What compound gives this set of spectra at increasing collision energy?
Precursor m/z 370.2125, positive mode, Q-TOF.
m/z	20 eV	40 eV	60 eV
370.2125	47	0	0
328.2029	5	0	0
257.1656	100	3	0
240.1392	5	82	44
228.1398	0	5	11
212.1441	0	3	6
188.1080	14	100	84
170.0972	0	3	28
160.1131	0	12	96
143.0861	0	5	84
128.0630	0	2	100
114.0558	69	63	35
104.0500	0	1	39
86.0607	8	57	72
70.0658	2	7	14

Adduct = [M+H]+
Fragments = 257.1656 C16H21N2O+, 240.1392 C16H18NO+, 228.1398 C15H18NO+, 188.1080 C12H14NO+, 170.0972 C12H12N+, 160.1131 C11H14N+, 114.0558 C5H8NO2+, 104.0500 C7H6N+
Formula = C21H27N3O3
Smiles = CC(=O)N(C)CC(=O)N1CCCC1c1nc(-c2ccccc2)c(C(C)C)o1
Name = N-methyl-N-(2-oxo-2-{2-[4-phenyl-5-(propan-2-yl)-1,3-oxazol-2-yl]pyrrolidin-1-yl}ethyl)acetamide
